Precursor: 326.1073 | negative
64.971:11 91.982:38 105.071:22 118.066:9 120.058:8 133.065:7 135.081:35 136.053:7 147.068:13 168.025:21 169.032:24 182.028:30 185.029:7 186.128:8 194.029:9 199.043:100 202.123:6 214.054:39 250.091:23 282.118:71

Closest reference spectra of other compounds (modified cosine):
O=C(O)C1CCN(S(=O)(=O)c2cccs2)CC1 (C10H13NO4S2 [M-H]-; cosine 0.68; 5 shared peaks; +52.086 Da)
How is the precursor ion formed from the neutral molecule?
[M-H]-
Neutral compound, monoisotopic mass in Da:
327.1140
Which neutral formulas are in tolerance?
C14H19FN3O3P (-0.7 ppm), C15H21NO5S (+1.6 ppm), C10H16F3N5O4 (-2.6 ppm), C7H17F4N5O5 (-6.1 ppm); 48 CHNOPSFCl formulas within 10 ppm
Give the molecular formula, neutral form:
C15H21NO5S
Which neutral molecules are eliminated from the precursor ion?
CO2 (carbon dioxide) to 282.118
Name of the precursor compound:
rac-(3R,4R)-1-(2-methoxy-4,6-dimethylbenzenesulfonyl)-4-methylpyrrolidine-3-carboxylic acid
Best-matching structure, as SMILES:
Cc1cc(C)cc(OC)c1S(=O)(=O)N1CC(C)C(C(=O)O)C1
Instrument:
Bruker timsTOF Pro 2
CE:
40 eV
Collision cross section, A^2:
174.8
